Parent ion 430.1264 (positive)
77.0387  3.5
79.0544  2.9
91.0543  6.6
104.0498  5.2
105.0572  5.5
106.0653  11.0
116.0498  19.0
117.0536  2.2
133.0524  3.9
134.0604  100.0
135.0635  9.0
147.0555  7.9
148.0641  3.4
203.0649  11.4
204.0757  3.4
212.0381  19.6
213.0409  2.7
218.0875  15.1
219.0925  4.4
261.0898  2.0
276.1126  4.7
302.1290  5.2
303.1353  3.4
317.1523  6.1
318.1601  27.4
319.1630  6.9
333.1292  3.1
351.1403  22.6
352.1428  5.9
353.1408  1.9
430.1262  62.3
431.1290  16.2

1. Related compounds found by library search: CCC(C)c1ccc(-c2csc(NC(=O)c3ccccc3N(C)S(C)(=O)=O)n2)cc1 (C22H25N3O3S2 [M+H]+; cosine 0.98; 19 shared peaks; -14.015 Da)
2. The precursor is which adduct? [M+H]+
3. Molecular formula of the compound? C21H23N3O3S2
4. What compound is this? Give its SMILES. CC(C)c1ccc(-c2csc(NC(=O)c3ccccc3N(C)S(C)(=O)=O)n2)cc1
5. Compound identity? 2-(N-methylmethanesulfonamido)-N-{4-[4-(propan-2-yl)phenyl]-1,3-thiazol-2-yl}benzamide
6. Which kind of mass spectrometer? Bruker timsTOF Pro 2
7. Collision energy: stepped 20/40/60 eV
8. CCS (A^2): 205.0
